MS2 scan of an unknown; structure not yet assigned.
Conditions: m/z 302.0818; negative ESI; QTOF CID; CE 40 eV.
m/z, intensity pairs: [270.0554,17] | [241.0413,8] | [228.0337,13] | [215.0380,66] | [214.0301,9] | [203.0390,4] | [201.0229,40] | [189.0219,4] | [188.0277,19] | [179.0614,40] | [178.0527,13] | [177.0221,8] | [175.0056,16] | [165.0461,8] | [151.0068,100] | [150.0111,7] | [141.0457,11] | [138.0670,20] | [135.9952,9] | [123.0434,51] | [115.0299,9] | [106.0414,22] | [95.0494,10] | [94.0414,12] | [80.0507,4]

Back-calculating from [M-H]-, 302.0818 + 1.0073 yields a neutral mass of 303.0891 Da.
Elemental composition C14H14ClN5O (+1.3 ppm, RDBE 10), picked from 53 formulas within 10 ppm.
Fragments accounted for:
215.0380 C12H8ClN2-, loss of C2H5N3O
201.0229 C11H6ClN2-, loss of C3H7N3O
179.0614 C12H7N2-, loss of C2H6ClN3O
151.0068 C7H4ClN2-, loss of C7H9N3O
106.0414 C5H4N3-, loss of C9H9ClN2O
Matched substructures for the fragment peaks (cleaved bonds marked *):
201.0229 *C1CN(c2cc(Cl)ccc2C#N)CC1*
151.0068 *N(*)c1cc(Cl)ccc1C#N
Correct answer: COC1CN(c2cc(Cl)ccc2C#N)CC1c1c[nH]nn1 with formula C14H14ClN5O
